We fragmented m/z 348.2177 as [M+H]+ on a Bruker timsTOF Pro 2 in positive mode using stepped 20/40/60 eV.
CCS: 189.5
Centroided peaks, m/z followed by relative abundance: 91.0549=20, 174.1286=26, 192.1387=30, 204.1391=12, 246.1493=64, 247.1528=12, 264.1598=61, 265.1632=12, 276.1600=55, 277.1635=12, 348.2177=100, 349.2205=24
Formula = C20H29NO4
Smiles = O=C(CCOC1CCOCC1)N1CCC(c2ccccc2)C(CO)C1
